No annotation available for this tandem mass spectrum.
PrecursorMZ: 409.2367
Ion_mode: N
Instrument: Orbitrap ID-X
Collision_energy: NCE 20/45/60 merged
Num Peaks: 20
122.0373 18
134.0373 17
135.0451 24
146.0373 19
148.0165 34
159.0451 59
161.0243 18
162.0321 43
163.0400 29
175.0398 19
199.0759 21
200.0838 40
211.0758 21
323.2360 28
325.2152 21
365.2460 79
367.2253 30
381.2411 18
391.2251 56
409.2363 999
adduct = [M-H]-
neutral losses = H2O (water) to 391.2251
formula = C26H34O4
groups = phenol; benzene ring; long alkyl chain
smiles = Oc1cc(O)c2c(c1)CCCCCCCCCC=CCCCc1cc(O)c-2c(O)c1
